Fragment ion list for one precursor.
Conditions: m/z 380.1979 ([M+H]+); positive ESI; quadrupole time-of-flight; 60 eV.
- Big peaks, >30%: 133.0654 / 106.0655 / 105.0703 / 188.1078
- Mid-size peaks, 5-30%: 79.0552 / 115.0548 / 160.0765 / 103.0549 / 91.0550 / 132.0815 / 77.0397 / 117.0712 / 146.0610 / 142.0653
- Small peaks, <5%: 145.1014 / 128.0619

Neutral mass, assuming [M+H]+: 380.1979 - 1.0073 = 379.1906 Da.
Mass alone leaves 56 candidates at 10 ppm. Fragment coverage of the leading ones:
C19H26FN3O4 -0.3 ppm, 100%
C15H25N9OS +0.9 ppm, 100%
C20H30NO4P -1.6 ppm, 100%
C22H25N3O3 +2.7 ppm, 100%
C20H22FN7 -3.8 ppm, 100%
Fragment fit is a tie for C22H25N3O3 and C20H22FN7. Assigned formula C22H25N3O3 (+2.7 ppm, RDBE 12).
Product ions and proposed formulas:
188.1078 C12H14NO+, loss of C10H12N2O2
133.0654 C9H9O+, loss of C13H17N3O2
106.0655 C7H8N+, loss of C15H18N2O3
105.0703 C8H9+, loss of C14H17N3O3
79.0552 C6H7+, loss of C16H19N3O3
Structural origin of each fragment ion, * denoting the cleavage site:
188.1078 *Cc1cccc(NC(=O)C2CCC2)c1
133.0654 *C1c2ccccc2CC1O
Confirmed: O=C(NCc1cccc(NC(=O)C2CCC2)c1)NC1c2ccccc2CC1O (C22H25N3O3).
